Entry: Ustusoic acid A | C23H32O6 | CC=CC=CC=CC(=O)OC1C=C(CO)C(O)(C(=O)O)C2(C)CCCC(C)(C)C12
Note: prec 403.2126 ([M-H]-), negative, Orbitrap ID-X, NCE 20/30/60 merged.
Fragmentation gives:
93.071:5.9 <C7H9->
137.061:77.5 <C8H9O2->
147.081:12.9 <C10H11O->
151.040:4.5 <C8H7O3->
179.035:4.2 <C9H7O4->
187.113:2.3 <C13H15O->
188.120:5.5 <C13H16O->
201.128:7.1 <C14H17O->
203.107:7.1 <C13H15O2->
203.144:34.1 <C14H19O->
205.123:12.5 <C13H17O2->
207.139:19.8 <C13H19O2->
220.110:2.5 <C13H16O3->
221.154:21.1 <C14H21O2->
247.133:3.0 <C15H19O3->
265.143:100.0 <C15H21O4->
403.211:34.5 <C23H31O6->
